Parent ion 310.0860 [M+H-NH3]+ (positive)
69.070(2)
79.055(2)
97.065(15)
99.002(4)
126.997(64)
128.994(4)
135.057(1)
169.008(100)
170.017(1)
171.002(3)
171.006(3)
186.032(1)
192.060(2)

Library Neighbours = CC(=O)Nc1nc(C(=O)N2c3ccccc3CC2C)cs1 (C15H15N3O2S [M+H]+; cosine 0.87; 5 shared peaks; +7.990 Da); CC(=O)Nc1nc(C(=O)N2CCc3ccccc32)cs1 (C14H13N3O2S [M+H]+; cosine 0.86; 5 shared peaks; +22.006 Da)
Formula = C13H18N4O4S
Precursor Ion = C13H16N3O4S+
Fragments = 169.008 C6H5N2O2S+, 126.997 C4H3N2OS+, 97.065 C6H9O+
Smiles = C(C)(=O)Nc1nc(C(=O)NCC2(C(N)=O)CCOCC2)cs1
Instrument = Bruker timsTOF Pro 2
Collision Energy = 40 eV
Ccs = 169.4
